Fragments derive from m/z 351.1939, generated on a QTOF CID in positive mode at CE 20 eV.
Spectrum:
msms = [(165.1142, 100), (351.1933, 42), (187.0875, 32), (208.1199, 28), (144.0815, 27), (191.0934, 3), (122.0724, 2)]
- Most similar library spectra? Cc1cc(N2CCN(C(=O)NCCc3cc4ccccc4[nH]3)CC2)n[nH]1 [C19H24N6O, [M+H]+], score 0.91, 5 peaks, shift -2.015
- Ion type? [M+H]+
- What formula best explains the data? C19H22N6O
- Major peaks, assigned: 208.1199 C9H14N5O+; 191.0934 C9H11N4O+; 187.0875 C11H11N2O+; 165.1142 C8H13N4+; 144.0815 C10H10N+
- Record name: N-[2-(1H-indol-2-yl)ethyl]-4-(pyridazin-3-yl)piperazine-1-carboxamide
- Annotation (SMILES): O=C(NCCc1cc2ccccc2[nH]1)N1CCN(c2cccnn2)CC1
